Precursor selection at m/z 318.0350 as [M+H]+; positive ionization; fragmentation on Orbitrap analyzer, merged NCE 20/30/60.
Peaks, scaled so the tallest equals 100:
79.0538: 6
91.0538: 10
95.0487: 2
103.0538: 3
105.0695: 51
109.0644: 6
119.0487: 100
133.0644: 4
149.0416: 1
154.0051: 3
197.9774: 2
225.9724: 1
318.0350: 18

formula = C16H12ClNO2S
groups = ketone, thioether, benzene ring, aryl chloride
name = 2-[(5-chloro-1,3-benzoxazol-2-yl)sulfanyl]-1-(4-methylphenyl)ethanone
smiles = Cc1ccc(C(=O)CSc2nc3cc(Cl)ccc3o2)cc1
